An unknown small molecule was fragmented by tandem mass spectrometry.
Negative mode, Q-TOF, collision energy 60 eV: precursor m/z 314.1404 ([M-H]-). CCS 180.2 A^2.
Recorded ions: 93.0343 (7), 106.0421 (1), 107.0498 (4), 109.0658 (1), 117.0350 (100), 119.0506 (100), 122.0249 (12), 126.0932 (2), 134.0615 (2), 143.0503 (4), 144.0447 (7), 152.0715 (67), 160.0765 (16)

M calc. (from [M-H]-): 314.1404 + 1.0073 = 315.1477 Da
Note: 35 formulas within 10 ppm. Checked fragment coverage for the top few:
C11H21N7O2S -0.2 ppm, 100%
C18H21NO4 +2.0 ppm, 100%
C12H22N5O3P +5.2 ppm, 100%
C16H18FN5O -5.9 ppm, 100%
C11H18FN7O3 +6.9 ppm, 100%
Candidate C18H21NO4 preferred (+2.0 ppm, RDBE 9); candidates such as C11H21N7O2S achieve the same coverage only with more heteroatom kinds.
Explaining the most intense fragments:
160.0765 C10H10NO-, loss of C8H10O3
152.0715 C8H10NO2-, loss of C10H10O2
144.0447 C9H6NO-, loss of C9H14O3
122.0249 C6H4NO2-, loss of C12H16O2
119.0506 C8H7O-, loss of C10H13NO3
117.0350 C8H5O-, loss of C10H15NO3
93.0343 C6H5O-, loss of C12H15NO3
The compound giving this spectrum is 1-({[1-(1-benzofuran-2-yl)ethyl]carbamoyl}methyl)cyclopentane-1-carboxylic acid, C18H21NO4, SMILES CC(NC(=O)CC1(C(=O)O)CCCC1)c1cc2ccccc2o1.
